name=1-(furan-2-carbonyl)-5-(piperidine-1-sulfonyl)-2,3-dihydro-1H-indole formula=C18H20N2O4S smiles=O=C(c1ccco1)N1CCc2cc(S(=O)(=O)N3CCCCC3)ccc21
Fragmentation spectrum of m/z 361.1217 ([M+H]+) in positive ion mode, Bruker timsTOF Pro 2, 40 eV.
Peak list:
strong (>30%): 95.0129 [C5H3O2+] 212.0714 [C13H10NO2+]
medium (5-30%): 228.0659
weak (<5%): 84.0807 [C5H10N+] 211.0638 [C13H9NO2+]
